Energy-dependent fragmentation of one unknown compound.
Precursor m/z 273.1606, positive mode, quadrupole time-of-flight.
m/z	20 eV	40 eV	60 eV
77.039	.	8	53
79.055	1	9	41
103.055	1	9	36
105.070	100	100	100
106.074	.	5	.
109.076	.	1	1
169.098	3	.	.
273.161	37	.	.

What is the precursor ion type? [M+H]+
Dominant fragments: 105.070 C8H9+, 103.055 C8H7+, 79.055 C6H7+, 77.039 C6H5+
Deduce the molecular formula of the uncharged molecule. C16H20N2O2
Proposed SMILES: Cc1ccc(Cn2nc(C)c(CCC(=O)O)c2C)cc1
What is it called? 3-{3,5-dimethyl-1-[(4-methylphenyl)methyl]-1H-pyrazol-4-yl}propanoic acid
